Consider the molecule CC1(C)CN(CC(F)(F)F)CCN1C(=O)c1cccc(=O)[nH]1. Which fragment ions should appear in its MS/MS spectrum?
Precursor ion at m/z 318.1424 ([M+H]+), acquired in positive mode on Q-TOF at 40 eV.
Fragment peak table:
94.029: 43 = C5H4NO+
103.030: 4
121.040: 80 = C6H5N2O+
122.024: 35 = C6H4NO2+
148.040: 3 = C8H6NO2+
165.066: 100 = C8H9N2O2+
247.070: 4 = C10H10F3N2O2+
Ion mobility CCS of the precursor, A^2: 166.7
